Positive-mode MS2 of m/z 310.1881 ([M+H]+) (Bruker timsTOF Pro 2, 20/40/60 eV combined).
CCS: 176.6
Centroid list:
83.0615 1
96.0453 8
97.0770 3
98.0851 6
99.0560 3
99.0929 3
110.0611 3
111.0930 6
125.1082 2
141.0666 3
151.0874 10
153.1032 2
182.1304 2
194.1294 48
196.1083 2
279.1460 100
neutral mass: 309.1801
formula: C14H23N5O3
groups: amide; tertiary amine; urea; piperazine
smiles: CNC(=O)NC(=O)CCN1CCN(Cc2cc(C)no2)CC1
